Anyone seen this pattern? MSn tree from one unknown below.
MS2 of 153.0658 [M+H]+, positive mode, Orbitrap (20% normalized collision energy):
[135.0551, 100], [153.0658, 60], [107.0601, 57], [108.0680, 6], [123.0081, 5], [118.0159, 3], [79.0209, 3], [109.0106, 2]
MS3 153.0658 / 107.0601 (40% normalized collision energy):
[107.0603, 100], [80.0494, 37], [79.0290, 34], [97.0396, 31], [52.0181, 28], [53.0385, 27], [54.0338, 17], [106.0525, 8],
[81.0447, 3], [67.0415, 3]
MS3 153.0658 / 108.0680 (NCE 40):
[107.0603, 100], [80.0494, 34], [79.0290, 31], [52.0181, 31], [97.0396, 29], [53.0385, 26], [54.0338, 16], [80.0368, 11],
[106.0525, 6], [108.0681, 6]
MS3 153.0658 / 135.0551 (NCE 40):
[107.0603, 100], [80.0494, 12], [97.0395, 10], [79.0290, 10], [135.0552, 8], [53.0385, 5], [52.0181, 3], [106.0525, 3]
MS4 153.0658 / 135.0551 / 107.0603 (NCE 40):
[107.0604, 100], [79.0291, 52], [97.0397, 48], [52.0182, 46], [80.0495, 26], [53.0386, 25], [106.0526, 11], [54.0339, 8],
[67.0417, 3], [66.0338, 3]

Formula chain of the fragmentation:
C7H9N2O2+, minus CH2O2 gives C6H7N2+
C7H9N2O2+, minus CHO2 gives C6H8N2+
C7H9N2O2+, minus H2O gives C7H7N2O+, minus CO gives C6H7N2+
1. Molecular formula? C7H8N2O2
2. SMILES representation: O=C(O)CCc1cnccn1
3. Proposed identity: 3-(Pyrazin-2-yl)propanoic acid
